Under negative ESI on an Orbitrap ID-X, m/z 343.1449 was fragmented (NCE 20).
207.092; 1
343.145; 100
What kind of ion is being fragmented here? [M-H]-
Exact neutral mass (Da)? 344.1525
Neutral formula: C22H20N2O2
Identify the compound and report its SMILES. Cc1ccccc1C(=O)Nc1ccccc1NC(=O)c1ccccc1C
